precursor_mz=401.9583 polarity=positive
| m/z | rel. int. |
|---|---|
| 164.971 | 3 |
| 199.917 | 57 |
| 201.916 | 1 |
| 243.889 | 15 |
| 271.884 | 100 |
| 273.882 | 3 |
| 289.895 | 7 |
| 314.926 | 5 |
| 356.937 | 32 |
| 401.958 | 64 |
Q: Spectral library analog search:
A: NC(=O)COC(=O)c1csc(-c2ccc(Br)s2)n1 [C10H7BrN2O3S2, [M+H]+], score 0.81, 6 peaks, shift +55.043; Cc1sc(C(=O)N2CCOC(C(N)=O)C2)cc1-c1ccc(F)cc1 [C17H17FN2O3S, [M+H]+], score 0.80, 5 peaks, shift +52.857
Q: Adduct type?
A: [M+H]+
Q: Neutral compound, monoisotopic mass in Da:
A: 400.9503
Q: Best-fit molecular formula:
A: C13H12BrN3O3S2
Q: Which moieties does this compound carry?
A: amide; morpholine; thiophene; thiazole; aryl bromide
Q: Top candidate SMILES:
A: c1sc(-c2nc(C(=O)N3CCOC(C(N)=O)C3)cs2)cc1Br
Q: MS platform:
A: Bruker timsTOF Pro 2
Q: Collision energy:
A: 20/40/60 eV combined
Q: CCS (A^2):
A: 177.8
